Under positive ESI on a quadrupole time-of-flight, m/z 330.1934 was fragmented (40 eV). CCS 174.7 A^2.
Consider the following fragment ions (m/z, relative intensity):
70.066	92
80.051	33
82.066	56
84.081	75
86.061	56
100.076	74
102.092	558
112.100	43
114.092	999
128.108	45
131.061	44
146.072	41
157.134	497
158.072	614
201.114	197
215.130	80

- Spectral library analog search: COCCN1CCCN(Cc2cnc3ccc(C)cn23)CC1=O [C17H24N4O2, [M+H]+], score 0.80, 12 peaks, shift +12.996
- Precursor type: [M+H]+
- Mass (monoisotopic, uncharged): 329.1852
- Possible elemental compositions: C14H24FN5O3 (-0.6 ppm), C17H23N5O2 (+2.9 ppm), C11H25F2N5O4 (-4.1 ppm), C12H23F4N5O (+6.8 ppm), C14H27N5O2S (-7.4 ppm); 25 CHNOPSFCl formulas within 10 ppm
- What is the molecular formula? C17H23N5O2
- What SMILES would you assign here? c1(-n2ncnc2CN2CCCN(CCOC)C(=O)C2)ccccc1
- Compound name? 1-(2-methoxyethyl)-4-[(1-phenyl-1H-1,2,4-triazol-5-yl)methyl]-1,4-diazepan-2-one
